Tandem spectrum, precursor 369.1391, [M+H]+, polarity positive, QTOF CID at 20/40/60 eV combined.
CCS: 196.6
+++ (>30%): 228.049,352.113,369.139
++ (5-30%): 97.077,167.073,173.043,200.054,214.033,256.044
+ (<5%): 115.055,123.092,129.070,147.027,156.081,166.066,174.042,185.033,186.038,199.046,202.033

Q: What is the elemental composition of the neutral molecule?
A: C19H20N4O2S
Q: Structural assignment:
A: c1ccccc1-c1cc(C(N)=O)c(NC(=O)C(C)n2cnc(C)c2C)s1
